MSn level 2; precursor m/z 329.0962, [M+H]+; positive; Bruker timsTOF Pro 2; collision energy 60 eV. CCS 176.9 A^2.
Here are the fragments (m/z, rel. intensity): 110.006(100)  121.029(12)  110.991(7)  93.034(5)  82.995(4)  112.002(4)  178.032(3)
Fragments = 178.032 C9H8NOS+, 121.029 C7H5O2+, 93.034 C6H5O+, 82.995 C4H3S+
Formula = C17H16N2O3S
Rdbe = 11
Groups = amide, benzene ring, thiophene
Smiles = CNC(=O)c1ccc(OCc2nc(-c3cccs3)oc2C)cc1
Name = N-methyl-4-{[5-methyl-2-(thiophen-2-yl)-1,3-oxazol-4-yl]methoxy}benzamide
